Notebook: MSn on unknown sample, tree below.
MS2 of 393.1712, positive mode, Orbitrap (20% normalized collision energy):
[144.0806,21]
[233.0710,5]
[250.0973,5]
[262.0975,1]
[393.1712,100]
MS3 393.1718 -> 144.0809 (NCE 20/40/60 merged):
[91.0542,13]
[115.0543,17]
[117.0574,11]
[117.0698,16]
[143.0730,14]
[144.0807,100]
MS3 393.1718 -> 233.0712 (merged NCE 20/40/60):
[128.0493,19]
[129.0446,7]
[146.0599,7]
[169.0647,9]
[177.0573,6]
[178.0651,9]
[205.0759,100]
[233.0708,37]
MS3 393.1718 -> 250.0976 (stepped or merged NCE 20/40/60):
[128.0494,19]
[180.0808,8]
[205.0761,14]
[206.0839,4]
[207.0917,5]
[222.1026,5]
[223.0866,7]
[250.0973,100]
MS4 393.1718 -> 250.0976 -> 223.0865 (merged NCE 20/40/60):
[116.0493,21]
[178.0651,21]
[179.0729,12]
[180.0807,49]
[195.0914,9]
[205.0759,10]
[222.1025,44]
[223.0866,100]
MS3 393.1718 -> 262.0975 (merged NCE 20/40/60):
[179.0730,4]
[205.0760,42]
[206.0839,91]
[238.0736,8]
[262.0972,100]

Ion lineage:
C25H21N4O+ -(C15H11N3O)-> C10H10N+
C25H21N4O+ -(C10H12N2)-> C15H9N2O+
C25H21N4O+ -(C10H9N)-> C15H12N3O+ -(CHN)-> C14H11N2O+
C25H21N4O+ -(C9H9N)-> C16H12N3O+
1. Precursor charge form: [M+H]+
2. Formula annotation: C25H20N4O
3. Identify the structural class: Quinolines and derivatives / Quinoline carboxamides
4. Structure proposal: c1ccc2c(CCNC(=O)c3cc(-c4cccnc4)nc4ccccc34)c[nH]c2c1
